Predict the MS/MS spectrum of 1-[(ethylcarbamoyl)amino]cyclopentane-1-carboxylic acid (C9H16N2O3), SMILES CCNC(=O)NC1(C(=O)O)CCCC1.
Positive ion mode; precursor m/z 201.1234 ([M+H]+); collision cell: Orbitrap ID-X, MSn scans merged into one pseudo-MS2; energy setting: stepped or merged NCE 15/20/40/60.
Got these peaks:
41.0386 4
56.0495 3
65.0385 3
67.0541 28
84.0806 100
130.0860 94
